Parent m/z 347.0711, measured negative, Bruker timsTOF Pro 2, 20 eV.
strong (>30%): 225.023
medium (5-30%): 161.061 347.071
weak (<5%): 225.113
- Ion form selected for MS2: [M-H]-
- Which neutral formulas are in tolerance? C8H18ClFN6O4S (+0.3 ppm), C16H16N2O5S (+1.1 ppm), C10H17N6O4PS (+4.1 ppm), C8H21ClN6O3S2 (-6.1 ppm), C12H17F4O5P (+9.8 ppm); 116 CHNOPSFCl formulas within 10 ppm
- Which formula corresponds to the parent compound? C16H16N2O5S
- Can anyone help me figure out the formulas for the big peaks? 225.023 C10H9O4S-; 161.061 C10H9O2-
- Moieties: carboxylic acid; sulfonamide; benzene ring; pyridine
- Structural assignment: Cc1ccc(NS(=O)(=O)c2cc(C(=O)O)cc3c2CCC3)c(O)n1
- Exam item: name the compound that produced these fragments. 7-[(2-hydroxy-6-methylpyridin-3-yl)sulfamoyl]-2,3-dihydro-1H-indene-5-carboxylic acid
